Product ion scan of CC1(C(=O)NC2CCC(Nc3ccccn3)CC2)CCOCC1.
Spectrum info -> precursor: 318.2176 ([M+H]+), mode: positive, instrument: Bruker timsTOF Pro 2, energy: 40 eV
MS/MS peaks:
low (<5%): m/z 98.0968 [C6H12N+]; 126.0916 [C7H12NO+]; 133.0767 [C8H9N2+]; 318.2184 [C18H28N3O2+]
mid (5-30%): m/z 69.0699 [C5H9+]; 78.0334 [C5H4N+]; 79.0544 [C6H7+]; 106.0655 [C7H8N+]; 175.1232 [C11H15N2+]; 224.1651 [C13H22NO2+]
high (>30%): m/z 81.0699 [C6H9+]; 95.0608 [C5H7N2+]; 99.0808 [C6H11O+]
CCS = 177.2
